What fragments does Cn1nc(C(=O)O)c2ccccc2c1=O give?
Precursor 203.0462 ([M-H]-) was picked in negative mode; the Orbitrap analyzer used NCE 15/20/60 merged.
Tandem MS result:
mz & RelativeIntensity \\
102.0346 & 1.000 \\
146.0245 & 0.060 \\
159.0562 & 0.302 \\
